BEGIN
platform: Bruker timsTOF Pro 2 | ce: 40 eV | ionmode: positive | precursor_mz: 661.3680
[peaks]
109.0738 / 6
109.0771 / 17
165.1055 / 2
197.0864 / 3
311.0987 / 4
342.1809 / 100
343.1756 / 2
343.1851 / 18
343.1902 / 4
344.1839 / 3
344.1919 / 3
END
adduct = [2M+Na]+
neutral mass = 319.1896
formula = C17H25N3O3
precursor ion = C34H50N6NaO6+
smiles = O=C(CC1CCN(C(=O)NCc2ccoc2)CC1)N1CCCC1
